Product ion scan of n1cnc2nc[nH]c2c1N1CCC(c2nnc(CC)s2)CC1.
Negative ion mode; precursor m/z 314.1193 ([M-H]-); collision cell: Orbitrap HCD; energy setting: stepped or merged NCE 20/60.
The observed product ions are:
HIGH, > 30 %: 227.1041 314.1191. MID, 5–30 %: 134.0464 146.0464 160.0619. LOW, ≤ 5 %: 57.9751 158.0463 198.0776 200.0931.
